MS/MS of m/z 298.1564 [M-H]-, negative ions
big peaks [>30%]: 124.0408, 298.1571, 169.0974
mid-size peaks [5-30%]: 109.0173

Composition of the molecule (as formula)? C17H21N3O2
Annotate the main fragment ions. 169.0974 C8H13N2O2-; 124.0408 C6H6NO2-
Substructure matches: amide; benzene ring; indole
Identity: (1S,2R)-N1-[(1H-indol-4-yl)methyl]-N1,N2,N2-trimethylcyclopropane-1,2-dicarboxamide
Top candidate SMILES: CN(C)C(=O)C1CC1C(=O)N(C)Cc1cccc2[nH]ccc12
Instrument: Bruker timsTOF Pro 2
Energy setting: stepped 20/40/60 eV
CCS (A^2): 170.4
